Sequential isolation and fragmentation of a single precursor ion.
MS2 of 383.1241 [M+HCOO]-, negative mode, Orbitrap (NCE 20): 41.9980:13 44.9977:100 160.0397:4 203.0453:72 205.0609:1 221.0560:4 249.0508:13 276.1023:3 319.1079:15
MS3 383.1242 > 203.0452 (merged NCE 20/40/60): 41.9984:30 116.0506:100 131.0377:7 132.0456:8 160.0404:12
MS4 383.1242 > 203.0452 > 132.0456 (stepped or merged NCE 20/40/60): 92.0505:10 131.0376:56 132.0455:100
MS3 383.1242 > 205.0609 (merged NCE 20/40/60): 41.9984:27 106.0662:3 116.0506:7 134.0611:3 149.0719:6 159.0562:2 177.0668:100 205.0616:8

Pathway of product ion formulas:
C20H19N2O6- -(C10H12O3)-> C10H7N2O3- -(C2HNO2)-> C8H6NO-
C20H19N2O6- -(C10H10O3)-> C10H9N2O3-
Deduce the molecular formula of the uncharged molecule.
C19H18N2O4
Structure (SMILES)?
CC(C(=O)c1ccccc1)C1(O)C(=O)N(CC(N)=O)c2ccccc21
